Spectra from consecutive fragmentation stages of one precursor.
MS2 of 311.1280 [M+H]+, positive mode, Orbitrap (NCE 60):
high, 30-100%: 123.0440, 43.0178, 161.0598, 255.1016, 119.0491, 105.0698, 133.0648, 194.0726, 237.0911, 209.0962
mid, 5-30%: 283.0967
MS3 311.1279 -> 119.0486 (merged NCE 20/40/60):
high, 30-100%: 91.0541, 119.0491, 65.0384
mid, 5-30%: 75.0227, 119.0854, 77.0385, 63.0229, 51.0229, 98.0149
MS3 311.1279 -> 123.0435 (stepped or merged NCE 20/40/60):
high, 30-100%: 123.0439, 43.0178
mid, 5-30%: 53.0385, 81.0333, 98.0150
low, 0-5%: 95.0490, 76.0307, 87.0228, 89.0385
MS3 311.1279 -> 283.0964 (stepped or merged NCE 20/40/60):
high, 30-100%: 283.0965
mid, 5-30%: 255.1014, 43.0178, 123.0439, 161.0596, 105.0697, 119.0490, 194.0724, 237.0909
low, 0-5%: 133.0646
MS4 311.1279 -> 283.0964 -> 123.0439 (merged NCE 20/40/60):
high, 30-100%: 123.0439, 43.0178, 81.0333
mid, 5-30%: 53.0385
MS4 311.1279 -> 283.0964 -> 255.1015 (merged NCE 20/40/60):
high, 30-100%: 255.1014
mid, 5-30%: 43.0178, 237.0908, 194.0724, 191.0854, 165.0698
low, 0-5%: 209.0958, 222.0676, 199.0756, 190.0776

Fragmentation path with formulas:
C19H19O4+ -(C2H4)-> C17H15O4+ -(CO)-> C16H15O3+
- Formula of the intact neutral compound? C19H18O4
- Chemical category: Cycloheptafurans
- Connectivity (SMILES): CCOc1cc(-c2ccc(O)cc2)cc(=O)c2c(C)oc(C)c12
